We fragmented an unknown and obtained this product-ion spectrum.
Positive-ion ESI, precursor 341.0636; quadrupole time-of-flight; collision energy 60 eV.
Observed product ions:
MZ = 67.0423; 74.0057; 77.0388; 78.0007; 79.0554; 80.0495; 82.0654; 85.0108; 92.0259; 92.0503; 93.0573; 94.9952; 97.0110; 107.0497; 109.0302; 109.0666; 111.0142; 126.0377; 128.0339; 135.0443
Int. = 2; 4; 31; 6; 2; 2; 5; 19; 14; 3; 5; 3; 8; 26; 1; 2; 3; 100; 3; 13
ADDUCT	[M+H]+
FORMULA	C14H16N2O4S2
SMILES	CNS(=O)(=O)c1ccc(CNC(=O)c2cccc(OC)c2)s1
NAME	3-methoxy-N-{[5-(methylsulfamoyl)thiophen-2-yl]methyl}benzamide
